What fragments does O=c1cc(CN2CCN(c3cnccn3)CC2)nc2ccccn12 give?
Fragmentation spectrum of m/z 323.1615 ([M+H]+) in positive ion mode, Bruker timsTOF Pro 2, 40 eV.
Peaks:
m=202.098 h=10 [C11H12N3O+], m=177.115 h=6 [C9H13N4+], m=162.090 h=7, m=161.083 h=7 [C8H9N4+], m=159.056 h=100 [C9H7N2O+], m=158.072 h=6 [C9H8N3+], m=148.088 h=17 [C8H10N3+], m=147.070 h=2, m=147.056 h=6 [C8H7N2O+], m=146.072 h=3 [C8H8N3+], m=134.072 h=4 [C7H8N3+], m=131.061 h=52 [C8H7N2+], m=122.072 h=31 [C6H8N3+], m=120.057 h=3 [C6H6N3+], m=105.045 h=4 [C6H5N2+], m=95.061 h=3 [C5H7N2+], m=78.035 h=2 [C5H4N+]
